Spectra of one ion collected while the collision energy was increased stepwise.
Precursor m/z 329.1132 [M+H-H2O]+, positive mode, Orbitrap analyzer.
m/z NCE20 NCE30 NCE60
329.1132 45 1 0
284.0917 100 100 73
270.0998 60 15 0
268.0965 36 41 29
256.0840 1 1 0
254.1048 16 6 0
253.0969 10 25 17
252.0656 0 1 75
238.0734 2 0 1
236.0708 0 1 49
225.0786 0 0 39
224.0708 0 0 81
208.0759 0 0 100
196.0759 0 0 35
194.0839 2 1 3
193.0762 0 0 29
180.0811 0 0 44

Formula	C17H18N2O6
Smiles	COC(=O)C1=C(C)NC(C)=C(C(=O)OC)C1c1ccccc1[N+](=O)[O-]
Name	nifedipine
